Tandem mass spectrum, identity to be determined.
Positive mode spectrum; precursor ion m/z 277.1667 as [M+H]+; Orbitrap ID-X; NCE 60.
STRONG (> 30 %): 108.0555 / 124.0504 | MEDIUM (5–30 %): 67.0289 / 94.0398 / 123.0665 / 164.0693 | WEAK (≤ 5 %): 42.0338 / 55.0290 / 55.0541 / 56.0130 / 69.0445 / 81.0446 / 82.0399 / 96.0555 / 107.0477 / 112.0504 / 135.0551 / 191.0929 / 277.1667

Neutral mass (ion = [M+H]+): 277.1667 - 1.0073 = 276.1594 Da.
Neutral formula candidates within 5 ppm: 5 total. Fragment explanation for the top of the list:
C11H21FN4O3 -1.3 ppm, 14%
C14H20N4O2 +2.9 ppm, 100%
C12H25N2O3P -3.1 ppm, 12%
C13H25ClN2O2 -3.7 ppm, 5%
C14H28OS2 +4.6 ppm, 6%
Most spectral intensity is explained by C14H20N4O2; it sits at +2.9 ppm with RDBE 7.
Explained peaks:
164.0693 C7H8N4O+, loss of C7H13O
123.0665 C5H7N4+, loss of C9H14O2
69.0445 C3H5N2+, loss of C11H16N2O2
67.0289 C3H3N2+, loss of C11H18N2O2
Which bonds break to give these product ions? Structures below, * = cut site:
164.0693 *Cc1nc(-c2cncn2C)no1
69.0445 *c1cncn1*
67.0289 *c1cncn1*
Identified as C1(CC)CC(Cc2nc(-c3cncn3C)no2)CCO1 (molecular formula C14H20N4O2).
